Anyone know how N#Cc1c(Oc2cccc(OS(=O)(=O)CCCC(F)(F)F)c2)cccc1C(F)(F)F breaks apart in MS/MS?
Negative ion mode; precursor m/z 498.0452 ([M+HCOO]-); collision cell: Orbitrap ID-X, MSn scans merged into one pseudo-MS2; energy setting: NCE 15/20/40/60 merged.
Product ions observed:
30-100%: 79.957, 186.017, 190.999, 278.042
5-30%: 80.965, 98.004, 452.038
0-5%: 41.998, 170.993, 234.053
